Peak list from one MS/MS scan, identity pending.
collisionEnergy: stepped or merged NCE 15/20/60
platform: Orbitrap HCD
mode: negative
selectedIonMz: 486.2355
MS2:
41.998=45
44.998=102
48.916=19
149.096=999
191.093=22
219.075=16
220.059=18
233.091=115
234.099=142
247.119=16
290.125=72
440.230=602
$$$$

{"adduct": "[M+HCOO]-", "formula": "C23H31N5O4", "smiles": "Cc1ccc(C(C)C)c(OCC(O)Cn2c(N3CCCC3)nc3c2c(=O)[nH]c(=O)n3C)c1"}
